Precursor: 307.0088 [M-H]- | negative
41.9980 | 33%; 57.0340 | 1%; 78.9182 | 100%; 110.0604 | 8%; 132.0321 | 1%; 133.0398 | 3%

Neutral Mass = 308.0160
Formula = C13H13BrN2O2
Fragments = 41.9980 CNO-
Smiles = O=C1C=C(NNC(=O)c2ccccc2Br)CCC1
Instrument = Orbitrap ID-X
Collision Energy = NCE 60%
